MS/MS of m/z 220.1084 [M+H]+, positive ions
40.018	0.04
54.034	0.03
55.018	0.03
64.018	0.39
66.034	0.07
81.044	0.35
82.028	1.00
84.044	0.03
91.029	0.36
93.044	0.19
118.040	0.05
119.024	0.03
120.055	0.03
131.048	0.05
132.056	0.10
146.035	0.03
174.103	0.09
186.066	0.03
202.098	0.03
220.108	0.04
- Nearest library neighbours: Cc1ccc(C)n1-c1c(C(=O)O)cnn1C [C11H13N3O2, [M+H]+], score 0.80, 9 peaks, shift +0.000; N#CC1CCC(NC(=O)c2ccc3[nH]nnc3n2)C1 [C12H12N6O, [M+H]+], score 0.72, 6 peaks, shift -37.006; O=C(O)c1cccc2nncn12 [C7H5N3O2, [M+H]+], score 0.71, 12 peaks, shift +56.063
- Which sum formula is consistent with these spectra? C11H13N3O2
- Assign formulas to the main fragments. 202.098 C11H12N3O+; 174.103 C10H12N3+; 132.056 C7H6N3+; 131.048 C7H5N3+; 118.040 C6H4N3+
- Please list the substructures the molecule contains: carboxylic acid; pyridine
- Candidate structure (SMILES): CC(C)Cc1nnc2c(C(=O)O)cccn12
- MS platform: Orbitrap ID-X
- CE: NCE 60
